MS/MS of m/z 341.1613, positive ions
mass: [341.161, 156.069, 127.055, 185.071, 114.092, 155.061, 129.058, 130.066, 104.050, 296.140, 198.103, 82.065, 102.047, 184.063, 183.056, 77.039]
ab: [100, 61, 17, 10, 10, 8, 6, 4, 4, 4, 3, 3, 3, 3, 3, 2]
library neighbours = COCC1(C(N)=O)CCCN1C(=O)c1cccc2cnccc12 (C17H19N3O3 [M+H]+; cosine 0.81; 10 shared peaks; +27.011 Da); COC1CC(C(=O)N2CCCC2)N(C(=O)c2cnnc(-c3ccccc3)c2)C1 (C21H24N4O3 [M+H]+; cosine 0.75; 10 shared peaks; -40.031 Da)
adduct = [M+H]+
formula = C18H20N4O3
precursor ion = C18H21N4O3+
smiles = COCC1(C(N)=O)CCCN1C(=O)c1cnnc(-c2ccccc2)c1
instrument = Bruker timsTOF Pro 2
collision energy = 20/40/60 eV combined
ccs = 182.2
